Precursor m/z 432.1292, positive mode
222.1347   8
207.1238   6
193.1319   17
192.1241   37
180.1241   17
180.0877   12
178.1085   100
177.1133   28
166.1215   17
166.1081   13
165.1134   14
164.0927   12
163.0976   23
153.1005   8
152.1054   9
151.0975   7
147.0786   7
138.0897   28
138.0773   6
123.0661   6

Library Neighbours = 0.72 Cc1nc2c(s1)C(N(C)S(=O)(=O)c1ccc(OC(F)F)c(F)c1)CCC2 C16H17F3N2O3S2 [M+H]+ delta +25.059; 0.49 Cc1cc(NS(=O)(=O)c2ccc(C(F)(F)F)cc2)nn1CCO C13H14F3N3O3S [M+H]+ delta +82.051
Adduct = [M+H]+
Neutral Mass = 431.1239
Formula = C17H20F3N5O3S
Precursor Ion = C17H21F3N5O3S+
Fragments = 193.1319 C9H15N5+, 192.1241 C9H14N5+, 180.1241 C8H14N5+, 178.1085 C8H12N5+, 177.1133 C9H13N4+, 166.1215 C8H14N4+, 163.0976 C8H11N4+, 138.0897 C6H10N4+
Smiles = CN(C)c1nc(N2CCOCC2)ncc1NS(=O)(=O)c1cccc(C(F)(F)F)c1
Instrument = Orbitrap ID-X
Collision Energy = NCE 60
